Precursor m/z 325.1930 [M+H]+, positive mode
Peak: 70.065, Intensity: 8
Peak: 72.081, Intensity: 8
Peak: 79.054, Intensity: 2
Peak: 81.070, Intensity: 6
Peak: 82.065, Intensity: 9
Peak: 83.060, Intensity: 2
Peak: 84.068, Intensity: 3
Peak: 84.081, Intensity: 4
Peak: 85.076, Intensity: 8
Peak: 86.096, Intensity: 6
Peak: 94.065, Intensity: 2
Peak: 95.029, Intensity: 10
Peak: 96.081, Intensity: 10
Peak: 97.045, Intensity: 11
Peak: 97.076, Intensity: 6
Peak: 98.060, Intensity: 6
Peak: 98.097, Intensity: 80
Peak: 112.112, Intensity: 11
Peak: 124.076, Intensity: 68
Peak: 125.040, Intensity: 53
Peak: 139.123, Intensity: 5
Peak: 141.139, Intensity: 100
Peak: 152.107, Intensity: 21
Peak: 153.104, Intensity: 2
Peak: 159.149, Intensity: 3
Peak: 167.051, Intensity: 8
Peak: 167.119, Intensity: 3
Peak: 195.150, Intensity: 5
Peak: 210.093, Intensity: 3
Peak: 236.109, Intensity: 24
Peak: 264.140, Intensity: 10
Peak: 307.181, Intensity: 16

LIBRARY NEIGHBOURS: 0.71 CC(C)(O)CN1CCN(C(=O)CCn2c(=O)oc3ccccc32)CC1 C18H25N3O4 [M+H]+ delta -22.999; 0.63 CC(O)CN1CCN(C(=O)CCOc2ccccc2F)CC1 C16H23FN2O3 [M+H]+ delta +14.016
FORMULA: C17H25FN2O3
SMILES: CC(C)(O)CN1CCN(C(=O)CCOc2cccc(F)c2)CC1
INSTRUMENT: Bruker timsTOF Pro 2
COLLISION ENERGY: 40 eV
CCS: 173.7
